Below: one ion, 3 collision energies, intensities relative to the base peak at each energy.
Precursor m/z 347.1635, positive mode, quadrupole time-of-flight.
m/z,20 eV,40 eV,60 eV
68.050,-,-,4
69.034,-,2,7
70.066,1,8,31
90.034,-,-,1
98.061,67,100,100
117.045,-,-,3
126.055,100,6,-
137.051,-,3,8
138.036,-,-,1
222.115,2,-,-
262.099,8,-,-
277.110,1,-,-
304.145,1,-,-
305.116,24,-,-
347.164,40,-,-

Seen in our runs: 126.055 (C6H8NO2+) tops the low-energy scan, 98.061 (C5H8NO+) tops the high-energy scan.
What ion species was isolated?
[M+H]+
Peak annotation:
305.116 C13H14FN6O2+, 126.055 C6H8NO2+, 98.061 C5H8NO+, 70.066 C4H8N+
What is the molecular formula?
C16H19FN6O2
Annotation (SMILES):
CC(C)n1nnnc1-c1ccc(NC(=O)CN2CCCC2=O)cc1F
